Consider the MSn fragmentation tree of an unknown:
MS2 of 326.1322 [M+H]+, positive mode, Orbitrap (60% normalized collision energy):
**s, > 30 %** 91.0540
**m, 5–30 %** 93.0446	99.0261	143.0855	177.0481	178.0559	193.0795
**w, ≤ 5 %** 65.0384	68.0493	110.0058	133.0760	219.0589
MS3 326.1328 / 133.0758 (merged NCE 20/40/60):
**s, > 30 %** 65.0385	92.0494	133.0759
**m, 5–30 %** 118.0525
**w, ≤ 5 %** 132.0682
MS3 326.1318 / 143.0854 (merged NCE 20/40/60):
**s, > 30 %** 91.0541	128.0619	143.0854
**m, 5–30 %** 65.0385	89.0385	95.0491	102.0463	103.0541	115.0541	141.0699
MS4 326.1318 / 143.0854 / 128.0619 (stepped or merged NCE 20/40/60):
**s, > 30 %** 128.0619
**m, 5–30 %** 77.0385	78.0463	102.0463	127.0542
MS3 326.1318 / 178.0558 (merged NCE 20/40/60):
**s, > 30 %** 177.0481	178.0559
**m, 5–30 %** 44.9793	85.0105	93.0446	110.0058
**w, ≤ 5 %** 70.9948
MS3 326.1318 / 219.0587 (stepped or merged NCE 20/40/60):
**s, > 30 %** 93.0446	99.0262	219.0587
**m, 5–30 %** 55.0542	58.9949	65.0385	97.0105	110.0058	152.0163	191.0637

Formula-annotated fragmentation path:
C18H20N3OS+, minus C9H10NO gives C9H10N2S+
C18H20N3OS+, minus C7H9N gives C11H11N2OS+
Molecular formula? C18H19N3OS. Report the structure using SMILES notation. CC(C)c1nc(-n2cccc2)sc1C(=O)NCc1ccccc1. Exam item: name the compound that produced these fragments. N-BENZYL-4-(PROPAN-2-YL)-2-(1H-PYRROL-1-YL)-1,3-THIAZOLE-5-CARBOXAMIDE.
